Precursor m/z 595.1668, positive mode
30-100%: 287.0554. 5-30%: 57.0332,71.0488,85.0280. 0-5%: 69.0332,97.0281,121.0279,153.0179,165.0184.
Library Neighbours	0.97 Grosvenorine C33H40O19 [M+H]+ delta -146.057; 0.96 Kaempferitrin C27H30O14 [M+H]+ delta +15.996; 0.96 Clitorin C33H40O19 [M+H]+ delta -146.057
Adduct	[M+H]+
Candidate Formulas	C27H30O15 (+1.8 ppm), C29H27FN4O7S (+1.8 ppm), C24H34Cl2F2N6OS2 (+2.5 ppm), C19H26Cl2F6N10O (+3.9 ppm), C23H29ClF6N2O7 (+4.7 ppm); 445 CHNOPSFCl formulas within 5 ppm
Formula	C27H30O15
Np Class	Shikimates and Phenylpropanoids > Flavonoids > Flavonols
Groups	phenol; alcohol; glycoside; benzene ring
Smiles	CC1OC(OCC2OC(Oc3c(-c4ccc(O)cc4)oc4cc(O)cc(O)c4c3=O)C(O)C(O)C2O)C(O)C(O)C1O
Name	Nicotiflorin
Reported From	Ginkgo biloba, Camellia sinensis and others
Instrument	Orbitrap ID-X
Collision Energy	NCE 60
